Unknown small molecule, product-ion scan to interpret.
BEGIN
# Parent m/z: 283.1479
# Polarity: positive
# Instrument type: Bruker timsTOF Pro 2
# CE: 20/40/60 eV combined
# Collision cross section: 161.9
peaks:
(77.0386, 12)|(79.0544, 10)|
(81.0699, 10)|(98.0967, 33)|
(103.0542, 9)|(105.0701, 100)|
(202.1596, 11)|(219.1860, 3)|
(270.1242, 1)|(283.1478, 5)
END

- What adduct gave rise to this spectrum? [M+H]+
- What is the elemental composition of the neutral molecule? C14H22N2O2S
- What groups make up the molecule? primary amine; sulfonamide; benzene ring
- What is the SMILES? Cc1ccccc1CS(=O)(=O)NC1(CN)CCCC1
- Title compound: N-[1-(aminomethyl)cyclopentyl]-1-(2-methylphenyl)methanesulfonamide
